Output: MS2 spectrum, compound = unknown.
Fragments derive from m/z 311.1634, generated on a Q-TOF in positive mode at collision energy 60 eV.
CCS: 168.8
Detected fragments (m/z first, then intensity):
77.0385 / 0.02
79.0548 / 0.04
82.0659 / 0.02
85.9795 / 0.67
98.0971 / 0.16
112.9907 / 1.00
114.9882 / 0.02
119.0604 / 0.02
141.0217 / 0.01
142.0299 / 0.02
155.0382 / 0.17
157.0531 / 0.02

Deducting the [M+H]+ adduct from the precursor gives 311.1634 - 1.0073 = 310.1561 Da.
Formula: C15H23ClN4O, +0.3 ppm, RDBE 6 (one of 32 candidates at 10 ppm).
Annotated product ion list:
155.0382 C7H8ClN2+, loss of C8H16N2O
112.9907 C4H2ClN2+, loss of C11H22N2O
98.0971 C6H12N+, loss of C9H12ClN3O
79.0548 C6H7+, loss of C9H17ClN4O
Substructure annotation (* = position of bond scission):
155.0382 *c1nc(C(C)C)ncc1Cl
112.9907 *c1ncc(Cl)c(*)n1
With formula C15H23ClN4O, the structure that explains the spectrum is CNCC1CCN(C(=O)c2nc(C(C)C)ncc2Cl)CC1.
